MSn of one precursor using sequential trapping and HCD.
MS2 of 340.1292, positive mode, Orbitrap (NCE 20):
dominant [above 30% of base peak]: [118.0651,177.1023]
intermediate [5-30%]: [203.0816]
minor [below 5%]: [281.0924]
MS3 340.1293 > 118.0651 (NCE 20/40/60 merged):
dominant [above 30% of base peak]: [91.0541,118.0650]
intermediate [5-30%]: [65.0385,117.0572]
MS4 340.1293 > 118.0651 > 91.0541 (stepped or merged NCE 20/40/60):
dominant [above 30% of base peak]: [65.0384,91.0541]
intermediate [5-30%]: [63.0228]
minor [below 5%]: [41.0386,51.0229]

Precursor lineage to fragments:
C18H18N3O4+ -(C10H10N2O4)-> C8H8N+ -(CHN)-> C7H7+
ADDUCT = [M+H]+
FORMULA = C18H17N3O4
SMILES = N1(C(=O)Nc2ccc3c(c2)OCO3)c2ccccc2CC1C(=O)NC
